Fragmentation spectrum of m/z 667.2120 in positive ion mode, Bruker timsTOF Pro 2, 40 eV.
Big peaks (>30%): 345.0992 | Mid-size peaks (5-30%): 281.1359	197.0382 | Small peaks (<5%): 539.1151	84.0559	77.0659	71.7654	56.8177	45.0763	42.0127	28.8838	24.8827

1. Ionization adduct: [2M+Na]+
2. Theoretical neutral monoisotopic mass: 322.1100
3. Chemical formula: C14H18N4O3S
4. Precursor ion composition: C28H36N8NaO6S2+
5. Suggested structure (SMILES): CC1CN(S(=O)(=O)c2cn(C(C)C)cn2)c2cccnc2O1
